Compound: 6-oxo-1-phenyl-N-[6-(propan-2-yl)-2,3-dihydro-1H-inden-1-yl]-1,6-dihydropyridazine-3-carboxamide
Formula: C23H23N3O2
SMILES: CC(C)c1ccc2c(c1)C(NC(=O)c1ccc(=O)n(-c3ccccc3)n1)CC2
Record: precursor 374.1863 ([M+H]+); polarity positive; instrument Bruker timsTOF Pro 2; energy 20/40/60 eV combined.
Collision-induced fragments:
* 77.0395=124
* 105.0457=57
* 115.0552=166
* 117.0709=342
* 159.1180=446
* 199.0513=286
* 216.0778=284
* 374.1868=1000
CCS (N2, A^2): 200.3
